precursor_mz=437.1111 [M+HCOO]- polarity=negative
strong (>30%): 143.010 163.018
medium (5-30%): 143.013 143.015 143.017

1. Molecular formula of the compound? C20H16F4N2O2
2. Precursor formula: C21H17F4N2O4-
3. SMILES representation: Cc1ccc(-c2nc(CCNC(=O)c3ccc(C(F)(F)F)c(F)c3)co2)cc1
4. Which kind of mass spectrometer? Bruker timsTOF Pro 2
5. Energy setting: 60 eV
